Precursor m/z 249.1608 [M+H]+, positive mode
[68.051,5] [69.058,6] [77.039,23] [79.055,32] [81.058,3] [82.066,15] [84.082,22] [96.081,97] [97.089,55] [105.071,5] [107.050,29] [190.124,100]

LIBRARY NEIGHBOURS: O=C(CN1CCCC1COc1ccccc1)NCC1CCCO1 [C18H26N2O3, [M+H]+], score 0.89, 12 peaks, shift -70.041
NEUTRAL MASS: 248.1525
FORMULA: C14H20N2O2
SMILES: CNC(=O)CN1CCCC1COc1ccccc1
INSTRUMENT: Bruker timsTOF Pro 2
COLLISION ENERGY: 40 eV
